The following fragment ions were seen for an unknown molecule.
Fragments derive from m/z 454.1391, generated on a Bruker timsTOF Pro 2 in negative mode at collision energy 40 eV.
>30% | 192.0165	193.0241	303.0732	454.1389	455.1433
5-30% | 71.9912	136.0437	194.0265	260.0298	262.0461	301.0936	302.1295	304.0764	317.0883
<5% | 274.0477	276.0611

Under [M-H]-, neutral M equals 454.1391 + 1.0073 = 455.1464 Da.
Accurate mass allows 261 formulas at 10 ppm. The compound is C19H26FN5O3S2 (+0.6 ppm, 9 rings plus double bonds).
What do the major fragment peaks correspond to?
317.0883 C15H14FN4OS-, loss of C4H11NO2S
303.0732 C14H12FN4OS-, loss of C5H13NO2S
276.0611 C13H11FN3OS-, loss of C6H14N2O2S
262.0461 C12H9FN3OS-, loss of C7H16N2O2S
260.0298 C12H7FN3OS-, loss of C7H18N2O2S
193.0241 C9H6FN2S-, loss of C10H19N3O3S
136.0437 C4H10NO2S-, loss of C15H15FN4OS
71.9912 C2H2NS-, loss of C17H23FN4O3S
Matched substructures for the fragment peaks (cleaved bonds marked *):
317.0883 *N1CCN(CC(=O)Nc2nc(-c3ccc(F)cc3)cs2)CC1
193.0241 *Nc1nc(-c2ccc(F)cc2)cs1
136.0437 *S(=O)(=O)N(CC)CC
This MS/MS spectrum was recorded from CCN(CC)S(=O)(=O)N1CCN(CC(=O)Nc2nc(-c3ccc(F)cc3)cs2)CC1, which has the formula C19H26FN5O3S2.
